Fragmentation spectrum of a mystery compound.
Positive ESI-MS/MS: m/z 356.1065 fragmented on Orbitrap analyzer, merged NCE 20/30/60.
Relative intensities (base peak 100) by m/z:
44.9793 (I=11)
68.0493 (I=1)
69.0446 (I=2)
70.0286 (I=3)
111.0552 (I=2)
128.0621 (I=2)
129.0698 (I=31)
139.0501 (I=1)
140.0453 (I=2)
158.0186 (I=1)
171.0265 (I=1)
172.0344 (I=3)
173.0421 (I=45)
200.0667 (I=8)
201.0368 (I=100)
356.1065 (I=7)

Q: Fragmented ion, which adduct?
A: [M+H]+
Q: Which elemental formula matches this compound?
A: C18H17N3O3S
Q: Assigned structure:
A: Cc1ccc(-c2ccsc2C(=O)N2CCN3C(=O)NC(=O)C3C2)cc1
